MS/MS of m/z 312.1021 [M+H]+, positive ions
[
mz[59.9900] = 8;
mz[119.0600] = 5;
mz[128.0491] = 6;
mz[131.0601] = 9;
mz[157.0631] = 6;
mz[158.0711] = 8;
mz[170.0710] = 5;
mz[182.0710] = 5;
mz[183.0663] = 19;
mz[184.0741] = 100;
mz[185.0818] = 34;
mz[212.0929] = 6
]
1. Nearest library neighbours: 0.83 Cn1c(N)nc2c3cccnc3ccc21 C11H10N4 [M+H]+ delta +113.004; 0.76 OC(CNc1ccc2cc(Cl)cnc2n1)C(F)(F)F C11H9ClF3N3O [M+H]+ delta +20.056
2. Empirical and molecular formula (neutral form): C14H13N7S
3. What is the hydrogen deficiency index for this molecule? 12
4. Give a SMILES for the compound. c1(-c2nnc3n2N=C(C)CS3)cnn(-c2ccccc2)c1N
5. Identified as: 4-(6-methyl-7H-[1,2,4]triazolo[3,4-b][1,3,4]thiadiazin-3-yl)-1-phenyl-1H-pyrazol-5-ylamine
6. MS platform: Orbitrap ID-X
7. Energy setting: NCE 60
